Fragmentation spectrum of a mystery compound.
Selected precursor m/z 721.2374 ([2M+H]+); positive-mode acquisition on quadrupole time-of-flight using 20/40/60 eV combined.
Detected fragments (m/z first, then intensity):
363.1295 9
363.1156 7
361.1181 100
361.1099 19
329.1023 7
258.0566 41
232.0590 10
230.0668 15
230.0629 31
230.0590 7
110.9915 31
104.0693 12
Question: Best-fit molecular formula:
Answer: C18H20N2O4S
Question: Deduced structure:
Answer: CC(CNC(=O)C(Cc1ccccc1)NC(=O)c1cccs1)C(=O)O
